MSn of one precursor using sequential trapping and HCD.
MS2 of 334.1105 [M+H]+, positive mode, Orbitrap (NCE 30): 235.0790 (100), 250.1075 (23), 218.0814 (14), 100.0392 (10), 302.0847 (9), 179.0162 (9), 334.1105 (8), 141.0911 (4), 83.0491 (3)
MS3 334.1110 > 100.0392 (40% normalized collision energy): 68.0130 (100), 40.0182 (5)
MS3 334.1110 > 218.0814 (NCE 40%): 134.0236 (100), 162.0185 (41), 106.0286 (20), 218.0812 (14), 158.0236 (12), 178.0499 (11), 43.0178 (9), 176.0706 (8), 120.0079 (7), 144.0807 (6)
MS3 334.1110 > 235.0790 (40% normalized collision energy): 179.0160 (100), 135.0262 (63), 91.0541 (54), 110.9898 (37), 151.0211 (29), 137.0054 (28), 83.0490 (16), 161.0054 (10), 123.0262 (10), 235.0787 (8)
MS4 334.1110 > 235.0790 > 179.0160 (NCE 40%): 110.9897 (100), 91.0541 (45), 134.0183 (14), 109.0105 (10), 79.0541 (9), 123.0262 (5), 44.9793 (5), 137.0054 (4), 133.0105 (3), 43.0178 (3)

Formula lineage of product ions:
C17H20NO4S+ -(C13H14O2S)-> C4H6NO2+
C17H20NO4S+ -(C5H8OS)-> C12H12NO3+
C17H20NO4S+ -(C4H5NO2)-> C13H15O2S+ -(C4H8)-> C9H7O2S+
What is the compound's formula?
C17H19NO4S
Give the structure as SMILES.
c1ccsc1C1C(C(=O)OC)=C(N)OC2=C1C(=O)CC(C)(C)C2
